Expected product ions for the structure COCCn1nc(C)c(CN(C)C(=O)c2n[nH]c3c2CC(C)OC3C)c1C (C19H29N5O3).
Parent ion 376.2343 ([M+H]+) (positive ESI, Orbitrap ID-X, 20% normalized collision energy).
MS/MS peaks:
155.1176 ... 5 | 167.1178 ... 100 | 197.0918 ... 11 | 222.1237 ... 33 | 376.2333 ... 6
